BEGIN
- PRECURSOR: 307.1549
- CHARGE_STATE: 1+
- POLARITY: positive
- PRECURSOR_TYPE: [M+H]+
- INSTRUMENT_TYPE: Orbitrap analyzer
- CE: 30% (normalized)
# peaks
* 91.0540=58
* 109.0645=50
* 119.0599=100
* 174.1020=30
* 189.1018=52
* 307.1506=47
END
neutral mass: 306.1481
formula: C18H18N4O
smiles: CC(=O)c1nnc(-c2ccc(C)cc2)n1Nc1ccc(C)cc1
